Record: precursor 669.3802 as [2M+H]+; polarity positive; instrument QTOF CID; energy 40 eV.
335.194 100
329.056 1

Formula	C16H25F3N2O2
Fragments	335.194 C16H26F3N2O2+
